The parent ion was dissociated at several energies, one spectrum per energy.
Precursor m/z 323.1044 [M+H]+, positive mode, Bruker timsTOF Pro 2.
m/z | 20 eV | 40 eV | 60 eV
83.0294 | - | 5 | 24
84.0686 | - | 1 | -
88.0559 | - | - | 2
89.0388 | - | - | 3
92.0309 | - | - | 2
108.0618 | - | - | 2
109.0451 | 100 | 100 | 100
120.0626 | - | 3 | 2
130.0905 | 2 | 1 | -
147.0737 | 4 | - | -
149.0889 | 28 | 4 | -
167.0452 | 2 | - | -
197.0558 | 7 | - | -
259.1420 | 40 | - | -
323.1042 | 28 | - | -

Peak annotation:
149.0889 C6H11F2N2+, 109.0451 C7H6F+, 83.0294 C5H4F+
Elemental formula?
C13H17F3N2O2S
Structure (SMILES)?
O=S(=O)(Cc1cccc(F)c1)N1CCN(CC(F)F)CC1
